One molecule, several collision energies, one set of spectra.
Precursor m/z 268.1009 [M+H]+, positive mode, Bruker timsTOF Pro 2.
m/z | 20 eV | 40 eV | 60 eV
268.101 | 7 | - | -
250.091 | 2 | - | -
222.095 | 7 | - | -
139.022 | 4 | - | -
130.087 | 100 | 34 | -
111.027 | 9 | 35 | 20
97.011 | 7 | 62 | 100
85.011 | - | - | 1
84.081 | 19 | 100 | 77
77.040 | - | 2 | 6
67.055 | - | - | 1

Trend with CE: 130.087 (C6H12NO2+) dominant early, 97.011 (C5H5S+) dominant late.
FORMULA	C13H17NO3S
SMILES	O=C(O)C1CCCCN1C(=O)CCc1ccsc1
NAME	(2R)-1-[3-(thiophen-3-yl)propanoyl]piperidine-2-carboxylic acid
